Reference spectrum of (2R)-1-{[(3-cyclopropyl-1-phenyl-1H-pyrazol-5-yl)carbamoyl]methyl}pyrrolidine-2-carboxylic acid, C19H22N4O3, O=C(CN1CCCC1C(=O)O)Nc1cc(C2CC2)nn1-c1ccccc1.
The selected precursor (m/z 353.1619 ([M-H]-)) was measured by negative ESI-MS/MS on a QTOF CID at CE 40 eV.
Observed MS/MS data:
Dominant: [198.104 [C12H12N3-] 281.141 [C16H17N4O-]]
Intermediate: [148.051 [C7H6N3O-] 309.172 [C18H21N4O-]]
Minor: [126.056 [C6H8NO2-] 224.083 [C13H10N3O-]]
Collision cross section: 254.1
